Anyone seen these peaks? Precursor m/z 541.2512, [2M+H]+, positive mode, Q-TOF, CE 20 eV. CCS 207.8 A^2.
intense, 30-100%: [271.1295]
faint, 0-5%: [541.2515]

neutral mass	270.1216
formula	C12H18N2O5
